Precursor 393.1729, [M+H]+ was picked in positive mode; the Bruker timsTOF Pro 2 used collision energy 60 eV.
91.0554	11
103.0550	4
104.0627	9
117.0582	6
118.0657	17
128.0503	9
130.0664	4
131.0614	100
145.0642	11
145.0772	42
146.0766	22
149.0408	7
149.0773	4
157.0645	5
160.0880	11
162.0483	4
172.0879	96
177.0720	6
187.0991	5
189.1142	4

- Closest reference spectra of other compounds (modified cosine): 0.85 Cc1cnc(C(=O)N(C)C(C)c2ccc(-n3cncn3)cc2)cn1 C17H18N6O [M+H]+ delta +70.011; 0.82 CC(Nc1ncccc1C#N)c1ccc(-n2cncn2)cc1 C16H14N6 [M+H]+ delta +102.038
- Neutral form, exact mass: 392.1649
- What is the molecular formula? C22H21FN4O2
- Proposed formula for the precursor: C22H22FN4O2+
- SMILES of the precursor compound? CC(NC(=O)C1CC12CCOc1ccc(F)cc12)c1ccc(-n2cncn2)cc1
